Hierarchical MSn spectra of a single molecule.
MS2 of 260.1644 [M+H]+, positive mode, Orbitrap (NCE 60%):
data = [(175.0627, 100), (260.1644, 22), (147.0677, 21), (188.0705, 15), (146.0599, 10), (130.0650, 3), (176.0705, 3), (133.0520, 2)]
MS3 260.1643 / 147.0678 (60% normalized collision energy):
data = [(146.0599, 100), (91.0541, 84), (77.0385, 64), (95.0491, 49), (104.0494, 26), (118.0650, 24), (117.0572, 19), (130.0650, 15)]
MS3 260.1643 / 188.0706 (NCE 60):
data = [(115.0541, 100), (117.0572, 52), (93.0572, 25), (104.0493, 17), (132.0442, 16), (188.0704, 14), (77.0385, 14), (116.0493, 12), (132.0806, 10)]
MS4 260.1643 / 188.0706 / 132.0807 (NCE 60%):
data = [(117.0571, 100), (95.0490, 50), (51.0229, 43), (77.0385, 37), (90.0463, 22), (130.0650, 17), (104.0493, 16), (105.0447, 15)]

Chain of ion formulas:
C16H22NO2+, minus C7H13O gives C9H9NO+
C16H22NO2+, minus C5H12 gives C11H10NO2+, minus C2O2 gives C9H10N+
FORMULA	C16H21NO2
SMILES	CCCCCCCc1[nH]c2ccccc2c(=O)c1O
NAME	2-HEPTYL-3-HYDROXY-4-QUINOLONE
